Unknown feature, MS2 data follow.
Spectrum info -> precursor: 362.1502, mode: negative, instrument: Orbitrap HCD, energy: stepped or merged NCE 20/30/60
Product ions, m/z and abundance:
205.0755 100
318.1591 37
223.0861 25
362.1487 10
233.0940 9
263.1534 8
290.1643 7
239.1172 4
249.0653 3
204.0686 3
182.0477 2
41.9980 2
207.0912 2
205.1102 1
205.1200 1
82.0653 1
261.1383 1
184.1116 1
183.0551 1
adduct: [M-H]-
formula: C21H21N3O3
class: Carboxylic acids and derivatives / Amino acids, peptides, and analogues
smiles: CC(C)CC(NC(=O)c1cc(-c2ccccn2)nc2ccccc12)C(=O)O
